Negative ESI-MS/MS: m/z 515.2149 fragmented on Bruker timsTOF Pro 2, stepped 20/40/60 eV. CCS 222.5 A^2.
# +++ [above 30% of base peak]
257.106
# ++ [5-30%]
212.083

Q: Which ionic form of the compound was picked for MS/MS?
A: [2M-H]-
Q: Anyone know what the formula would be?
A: C13H14N4O2
Q: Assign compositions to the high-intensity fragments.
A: 257.106 C13H13N4O2-, 212.083 C12H10N3O-
Q: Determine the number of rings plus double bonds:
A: 9
Q: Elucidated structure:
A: NC(=O)C1CCCN1C(=O)c1ccc2[nH]cnc2c1
